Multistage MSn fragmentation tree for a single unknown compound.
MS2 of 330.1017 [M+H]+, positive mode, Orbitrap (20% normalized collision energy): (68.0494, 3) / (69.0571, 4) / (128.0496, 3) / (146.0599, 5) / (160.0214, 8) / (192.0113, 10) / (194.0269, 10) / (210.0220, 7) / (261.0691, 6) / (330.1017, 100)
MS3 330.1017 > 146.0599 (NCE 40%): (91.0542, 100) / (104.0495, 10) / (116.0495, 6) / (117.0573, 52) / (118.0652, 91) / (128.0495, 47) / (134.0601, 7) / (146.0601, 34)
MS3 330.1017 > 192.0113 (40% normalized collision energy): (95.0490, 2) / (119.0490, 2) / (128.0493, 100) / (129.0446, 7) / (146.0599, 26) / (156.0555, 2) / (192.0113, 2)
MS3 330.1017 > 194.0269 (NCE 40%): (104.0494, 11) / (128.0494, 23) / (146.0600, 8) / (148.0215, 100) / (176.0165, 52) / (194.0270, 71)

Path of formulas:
C15H16N5O2S+ -(C6H10N4)-> C9H6NO2S+
C15H16N5O2S+ -(C6H8N4)-> C9H8NO2S+
Which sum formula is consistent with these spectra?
C15H15N5O2S
Output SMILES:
O=S(=O)(c1cccc2cccnc12)N1CCC(n2ccnn2)C1
